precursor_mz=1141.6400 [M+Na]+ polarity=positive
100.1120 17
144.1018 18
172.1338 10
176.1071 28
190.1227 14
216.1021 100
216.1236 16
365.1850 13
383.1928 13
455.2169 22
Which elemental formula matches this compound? C60H90N6O14
Assign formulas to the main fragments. 176.1071 C11H14NO+
Equivalents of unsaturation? 19
Classification: Peptidomimetics / Depsipeptides
Give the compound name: Emodepside
2D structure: O=C1C(Cc2ccc(N3CCOCC3)cc2)OC(=O)C(CC(C)C)N(C)C(=O)C(C)OC(=O)C(CC(C)C)N(C)C(=O)C(Cc2ccc(N3CCOCC3)cc2)OC(=O)C(CC(C)C)N(C)C(=O)C(C)OC(=O)C(CC(C)C)N1C
Which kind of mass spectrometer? Orbitrap ID-X
Energy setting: NCE 45
